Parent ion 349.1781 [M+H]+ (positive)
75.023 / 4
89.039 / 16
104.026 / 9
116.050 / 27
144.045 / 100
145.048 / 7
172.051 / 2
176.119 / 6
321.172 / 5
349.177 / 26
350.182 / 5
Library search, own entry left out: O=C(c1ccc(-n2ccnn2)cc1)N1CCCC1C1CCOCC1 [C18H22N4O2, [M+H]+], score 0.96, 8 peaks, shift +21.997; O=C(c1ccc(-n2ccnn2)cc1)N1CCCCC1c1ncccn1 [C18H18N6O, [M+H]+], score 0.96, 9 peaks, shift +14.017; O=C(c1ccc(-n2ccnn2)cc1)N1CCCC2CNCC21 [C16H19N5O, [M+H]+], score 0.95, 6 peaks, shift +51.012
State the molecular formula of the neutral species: C19H20N6O
Assigned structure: CN(C(=O)c1ccc(-n2ccnn2)cc1)c1cccnc1N1CCCC1
MS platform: Bruker timsTOF Pro 2
Energy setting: stepped 20/40/60 eV
Collision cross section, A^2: 188.5
